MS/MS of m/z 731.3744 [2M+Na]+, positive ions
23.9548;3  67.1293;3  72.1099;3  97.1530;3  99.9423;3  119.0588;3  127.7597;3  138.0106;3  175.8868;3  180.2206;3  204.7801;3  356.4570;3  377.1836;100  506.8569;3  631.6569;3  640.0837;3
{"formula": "C17H22N8O", "smiles": "Cc1nn(C)c(C)c1-c1cc(C(=O)N2CCCC2Cn2cncn2)[nH]n1", "instrument": "Bruker timsTOF Pro 2", "collision_energy": "20 eV", "ccs": "272.6"}
